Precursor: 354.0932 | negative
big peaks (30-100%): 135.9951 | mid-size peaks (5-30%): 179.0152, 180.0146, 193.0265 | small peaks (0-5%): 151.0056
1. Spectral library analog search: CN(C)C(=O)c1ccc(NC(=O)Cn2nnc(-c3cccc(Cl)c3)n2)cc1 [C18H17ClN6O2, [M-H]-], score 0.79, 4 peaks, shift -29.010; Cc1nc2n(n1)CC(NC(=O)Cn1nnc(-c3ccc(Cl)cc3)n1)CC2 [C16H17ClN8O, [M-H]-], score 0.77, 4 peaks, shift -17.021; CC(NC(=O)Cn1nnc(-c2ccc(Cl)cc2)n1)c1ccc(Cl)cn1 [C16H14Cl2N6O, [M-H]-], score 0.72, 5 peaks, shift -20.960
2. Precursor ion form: [M-H]-
3. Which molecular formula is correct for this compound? C15H16ClF2N5O
4. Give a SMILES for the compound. O=C(Cn1nnc(-c2ccc(Cl)cc2)n1)NC1CCCC(F)(F)C1
5. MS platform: Bruker timsTOF Pro 2
6. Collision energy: 40 eV
7. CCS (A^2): 199.4
